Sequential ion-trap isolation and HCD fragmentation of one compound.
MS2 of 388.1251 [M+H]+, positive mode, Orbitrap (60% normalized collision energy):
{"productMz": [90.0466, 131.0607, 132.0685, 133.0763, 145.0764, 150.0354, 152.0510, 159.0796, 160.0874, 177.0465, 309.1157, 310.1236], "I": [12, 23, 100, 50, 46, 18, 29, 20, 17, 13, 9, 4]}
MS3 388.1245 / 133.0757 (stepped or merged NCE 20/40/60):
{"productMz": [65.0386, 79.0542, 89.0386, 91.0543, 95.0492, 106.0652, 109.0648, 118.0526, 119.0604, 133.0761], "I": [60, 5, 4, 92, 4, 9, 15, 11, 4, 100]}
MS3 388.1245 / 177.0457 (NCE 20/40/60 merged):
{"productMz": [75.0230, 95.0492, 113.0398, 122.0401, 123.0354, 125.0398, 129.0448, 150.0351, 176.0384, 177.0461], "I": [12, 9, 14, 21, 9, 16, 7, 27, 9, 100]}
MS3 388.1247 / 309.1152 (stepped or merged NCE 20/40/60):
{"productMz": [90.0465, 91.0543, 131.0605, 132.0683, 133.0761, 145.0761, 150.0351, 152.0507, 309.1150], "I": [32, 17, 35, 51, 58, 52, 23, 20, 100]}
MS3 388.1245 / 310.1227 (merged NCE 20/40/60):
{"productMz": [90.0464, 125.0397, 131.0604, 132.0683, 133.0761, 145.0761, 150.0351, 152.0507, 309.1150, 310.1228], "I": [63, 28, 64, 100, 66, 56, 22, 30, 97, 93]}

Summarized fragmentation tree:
C18H19FN5O2S+, minus CH5NOS gives C17H14FN4O+
C18H19FN5O2S+, minus CH4NOS gives C17H15FN4O+
What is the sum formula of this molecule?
C18H18FN5O2S
Proposed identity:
Atuveciclib
Structure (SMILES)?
COc1cc(F)ccc1-c1ncnc(Nc2cccc(CS(C)(=N)=O)c2)n1
